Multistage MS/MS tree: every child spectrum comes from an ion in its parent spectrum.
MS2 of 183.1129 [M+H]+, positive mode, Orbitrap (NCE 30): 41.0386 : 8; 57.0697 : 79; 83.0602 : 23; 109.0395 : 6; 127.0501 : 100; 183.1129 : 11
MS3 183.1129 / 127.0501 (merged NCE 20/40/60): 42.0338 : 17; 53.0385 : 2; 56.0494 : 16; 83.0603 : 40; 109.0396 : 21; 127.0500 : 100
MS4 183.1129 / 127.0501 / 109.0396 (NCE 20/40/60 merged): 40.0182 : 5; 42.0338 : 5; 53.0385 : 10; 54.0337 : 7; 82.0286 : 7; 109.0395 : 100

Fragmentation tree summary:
C9H15N2O2+, minus C4H8 gives C5H7N2O2+, minus H2O gives C5H5N2O+
{"formula": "C9H14N2O2", "smiles": "Cc1c(C(=O)O)cnn1CC(C)C"}
